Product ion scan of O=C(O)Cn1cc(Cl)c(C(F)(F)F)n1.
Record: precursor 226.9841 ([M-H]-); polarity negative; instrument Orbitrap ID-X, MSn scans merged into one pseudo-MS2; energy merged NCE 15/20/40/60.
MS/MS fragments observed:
87.996	100
182.994	93
72.972	53
226.984	35
52.019	15
68.995	11
168.978	7
